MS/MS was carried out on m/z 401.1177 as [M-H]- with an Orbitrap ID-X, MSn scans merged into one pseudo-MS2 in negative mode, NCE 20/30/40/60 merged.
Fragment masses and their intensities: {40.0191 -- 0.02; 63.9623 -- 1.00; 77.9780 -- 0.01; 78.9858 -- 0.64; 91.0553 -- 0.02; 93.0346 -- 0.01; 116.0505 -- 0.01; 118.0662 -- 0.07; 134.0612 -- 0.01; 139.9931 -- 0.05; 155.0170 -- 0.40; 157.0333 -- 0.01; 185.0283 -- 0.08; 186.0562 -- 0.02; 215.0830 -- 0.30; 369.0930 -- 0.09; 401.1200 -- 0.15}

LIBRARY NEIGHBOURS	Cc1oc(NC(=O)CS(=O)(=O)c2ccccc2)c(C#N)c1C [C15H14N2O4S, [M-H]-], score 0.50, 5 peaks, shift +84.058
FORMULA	C20H22N2O5S
FRAGMENTS	369.0930 C19H17N2O4S-; 215.0830 C12H11N2O2-; 185.0283 C8H9O3S-; 155.0170 C7H7O2S-; 139.9931 C6H4O2S-; 118.0662 C8H8N-; 78.9858 CH3O2S-; 63.9623 O2S-
NEUTRAL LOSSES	CH4O (methanol) to 369.0930
GROUPS	amide; lactam; sulfone; methoxy; benzene ring
SMILES	COc1ccc(S(C)(=O)=O)cc1C(=O)NC1CCN(Cc2ccccc2)C1=O
